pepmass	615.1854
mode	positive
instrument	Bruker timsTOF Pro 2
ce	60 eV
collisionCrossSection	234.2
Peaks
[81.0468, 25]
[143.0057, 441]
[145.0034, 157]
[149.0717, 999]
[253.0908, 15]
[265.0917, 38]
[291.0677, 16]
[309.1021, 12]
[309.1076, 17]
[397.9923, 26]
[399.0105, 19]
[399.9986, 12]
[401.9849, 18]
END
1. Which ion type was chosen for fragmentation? [2M+H]+
2. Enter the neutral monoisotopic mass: 307.0888
3. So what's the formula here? C15H15ClFN3O
4. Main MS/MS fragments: 143.0057 C7H5ClF+
5. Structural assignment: Cn1nc(C(=O)NCc2ccc(F)c(Cl)c2)cc1C1CC1
